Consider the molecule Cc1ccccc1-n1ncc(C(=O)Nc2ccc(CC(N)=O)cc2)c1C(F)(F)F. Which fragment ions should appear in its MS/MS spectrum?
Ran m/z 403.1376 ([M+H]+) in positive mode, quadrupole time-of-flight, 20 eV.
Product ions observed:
mz,intensity,formula
253.058,145,C12H8F3N2O+
358.116,999,C19H15F3N3O+
363.126,33,C20H16FN4O2+
366.106,60,C20H14F2N3O2+
383.132,161,C20H17F2N4O2+
386.111,676,C20H15F3N3O2+
403.137,357,C20H18F3N4O2+
